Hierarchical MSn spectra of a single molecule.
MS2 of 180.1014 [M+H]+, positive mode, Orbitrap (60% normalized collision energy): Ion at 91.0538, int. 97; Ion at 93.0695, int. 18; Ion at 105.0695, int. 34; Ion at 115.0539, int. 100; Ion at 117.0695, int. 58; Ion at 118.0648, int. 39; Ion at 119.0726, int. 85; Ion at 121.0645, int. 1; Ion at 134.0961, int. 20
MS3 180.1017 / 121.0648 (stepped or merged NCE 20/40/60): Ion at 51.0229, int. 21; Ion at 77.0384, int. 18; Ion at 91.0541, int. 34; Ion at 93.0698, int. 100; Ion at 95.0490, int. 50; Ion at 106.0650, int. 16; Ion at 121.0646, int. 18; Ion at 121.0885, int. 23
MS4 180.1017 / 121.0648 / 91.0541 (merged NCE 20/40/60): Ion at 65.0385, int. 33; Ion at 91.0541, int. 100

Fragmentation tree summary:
C10H14NO2+, minus C2H5NO gives C8H9O+, minus CH2O gives C7H7+
{"formula": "C10H13NO2", "class": "Organic acids and derivatives > Carboxylic acids and derivatives", "name": "3-Methyl-L-phenylalanine", "smiles": "Cc1cccc(CC(N)C(=O)O)c1"}
